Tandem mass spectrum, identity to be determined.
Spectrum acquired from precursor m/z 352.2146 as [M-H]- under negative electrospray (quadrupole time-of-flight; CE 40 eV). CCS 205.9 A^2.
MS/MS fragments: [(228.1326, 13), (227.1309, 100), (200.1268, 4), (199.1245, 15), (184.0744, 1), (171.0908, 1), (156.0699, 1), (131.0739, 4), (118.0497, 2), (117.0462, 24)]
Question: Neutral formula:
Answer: C20H27N5O
Question: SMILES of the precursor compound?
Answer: O=C(Nc1ccc(-c2nnc3n2CCCCC3)cc1)NC1CCCCC1
